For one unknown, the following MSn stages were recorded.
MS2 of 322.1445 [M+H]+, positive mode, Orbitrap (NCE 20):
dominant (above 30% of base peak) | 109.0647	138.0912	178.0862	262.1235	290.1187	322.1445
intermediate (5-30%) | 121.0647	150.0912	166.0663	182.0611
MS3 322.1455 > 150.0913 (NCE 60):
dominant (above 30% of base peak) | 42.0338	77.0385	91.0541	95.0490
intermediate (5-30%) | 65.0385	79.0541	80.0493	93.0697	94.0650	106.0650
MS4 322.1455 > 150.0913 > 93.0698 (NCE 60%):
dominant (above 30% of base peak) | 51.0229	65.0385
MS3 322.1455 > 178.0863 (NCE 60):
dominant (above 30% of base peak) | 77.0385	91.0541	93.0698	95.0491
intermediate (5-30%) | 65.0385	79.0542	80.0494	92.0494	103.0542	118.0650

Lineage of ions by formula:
C17H21FNO4+ -(C8H9FO3)-> C9H12NO+ -(C2H3NO)-> C7H9+
C17H21FNO4+ -(C7H9FO2)-> C10H12NO2+
formula	C17H20FNO4
smiles	COC(=O)C1CC12CCN(C(=O)COc1ccc(F)cc1)CC2
